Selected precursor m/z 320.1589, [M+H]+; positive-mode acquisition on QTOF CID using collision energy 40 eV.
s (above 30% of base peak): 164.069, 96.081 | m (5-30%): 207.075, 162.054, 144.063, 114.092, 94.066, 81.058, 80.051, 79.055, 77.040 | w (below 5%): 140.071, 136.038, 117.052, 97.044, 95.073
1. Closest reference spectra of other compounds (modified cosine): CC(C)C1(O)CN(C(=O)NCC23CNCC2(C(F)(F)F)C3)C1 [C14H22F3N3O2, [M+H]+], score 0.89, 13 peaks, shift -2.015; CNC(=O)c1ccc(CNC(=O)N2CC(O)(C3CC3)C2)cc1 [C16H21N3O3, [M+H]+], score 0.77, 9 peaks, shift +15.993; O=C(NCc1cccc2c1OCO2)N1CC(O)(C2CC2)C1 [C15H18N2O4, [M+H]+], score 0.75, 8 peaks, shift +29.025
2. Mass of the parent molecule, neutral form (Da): 319.1508
3. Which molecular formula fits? C14H20F3N3O2
4. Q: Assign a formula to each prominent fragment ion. 207.075 C8H10F3N2O+, 164.069 C7H9F3N+, 96.081 C6H10N+
5. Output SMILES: C1NCC2(C(F)(F)F)CC12CNC(=O)N1CC(O)(C2CC2)C1
